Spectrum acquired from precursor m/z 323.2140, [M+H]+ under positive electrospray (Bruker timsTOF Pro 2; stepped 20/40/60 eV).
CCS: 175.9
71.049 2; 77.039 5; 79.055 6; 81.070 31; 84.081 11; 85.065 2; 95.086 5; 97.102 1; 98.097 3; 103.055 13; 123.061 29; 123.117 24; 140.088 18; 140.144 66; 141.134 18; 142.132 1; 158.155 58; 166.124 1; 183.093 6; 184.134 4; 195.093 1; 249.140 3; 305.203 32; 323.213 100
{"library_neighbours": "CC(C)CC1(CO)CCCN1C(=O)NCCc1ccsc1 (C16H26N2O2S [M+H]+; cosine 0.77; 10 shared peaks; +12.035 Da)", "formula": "C18H27FN2O2", "groups": "alcohol; urea; benzene ring; pyrrolidine; aryl fluoride", "smiles": "CC(C)CC1(CO)CCCN1C(=O)NCCc1ccc(F)cc1", "name": "N-[2-(4-fluorophenyl)ethyl]-2-(hydroxymethyl)-2-(2-methylpropyl)pyrrolidine-1-carboxamide"}
